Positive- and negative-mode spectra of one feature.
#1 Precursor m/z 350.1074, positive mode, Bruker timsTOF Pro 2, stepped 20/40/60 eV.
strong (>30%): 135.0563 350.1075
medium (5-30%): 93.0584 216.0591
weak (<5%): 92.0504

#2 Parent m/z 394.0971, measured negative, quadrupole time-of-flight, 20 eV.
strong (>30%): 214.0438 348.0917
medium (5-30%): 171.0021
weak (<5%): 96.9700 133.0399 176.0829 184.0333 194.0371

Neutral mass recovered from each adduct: 349.1001 from 350.1074 as [M+H]+; 349.0989 from 394.0971 as [M+HCOO]-.
formula	C17H17ClFN3O2
fragments	from the [M+HCOO]- precursor, 348.0917 C17H16ClFN3O2-; 214.0438 C10H10ClFNO-; 171.0021 C8H5ClFO-
smiles	O=C(NCc1cccnc1)N1CCOC(c2ccc(F)c(Cl)c2)C1
